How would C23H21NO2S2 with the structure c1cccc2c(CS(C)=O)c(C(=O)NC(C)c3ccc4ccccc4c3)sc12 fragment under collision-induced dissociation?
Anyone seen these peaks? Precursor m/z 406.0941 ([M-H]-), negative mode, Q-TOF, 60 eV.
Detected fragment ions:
147.027 | 100 (C9H7S-); 146.020 | 60 (C9H6S-); 133.012 | 11 (C8H5S-); 161.042 | 8; 101.040 | 7; 159.028 | 5 (C10H7S-); 191.001 | 4 (C10H7S2-); 190.990 | 2
